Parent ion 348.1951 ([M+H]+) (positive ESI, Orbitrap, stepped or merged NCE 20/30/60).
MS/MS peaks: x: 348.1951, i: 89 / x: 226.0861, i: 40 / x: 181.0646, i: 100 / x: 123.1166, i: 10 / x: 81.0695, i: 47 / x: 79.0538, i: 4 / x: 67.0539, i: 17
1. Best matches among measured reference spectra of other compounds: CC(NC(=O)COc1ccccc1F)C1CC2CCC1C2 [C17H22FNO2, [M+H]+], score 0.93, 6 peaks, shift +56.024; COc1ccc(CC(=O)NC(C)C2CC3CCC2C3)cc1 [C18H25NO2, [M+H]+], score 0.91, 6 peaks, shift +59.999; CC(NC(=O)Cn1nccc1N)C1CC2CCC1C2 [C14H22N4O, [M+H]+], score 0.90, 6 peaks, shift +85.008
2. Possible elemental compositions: C23H25NO2 (-2.0 ppm), C15H27ClFN5O (-2.9 ppm), C12H27F2N3O6 (+3.0 ppm), C16H30FN3S2 (+3.8 ppm), C16H30NO5P (+4.8 ppm); 17 CHNOPSFCl formulas within 5 ppm
3. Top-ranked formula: C23H25NO2
4. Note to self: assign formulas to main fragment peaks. 226.0861 C14H12NO2+, 181.0646 C13H9O+, 123.1166 C9H15+, 81.0695 C6H9+, 79.0538 C6H7+, 67.0539 C5H7+
5. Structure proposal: CC(NC(=O)C1c2ccccc2Oc2ccccc21)C1CC2CCC1C2
6. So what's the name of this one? N-(1-bicyclo[2.2.1]hept-2-ylethyl)-9H-xanthene-9-carboxamide
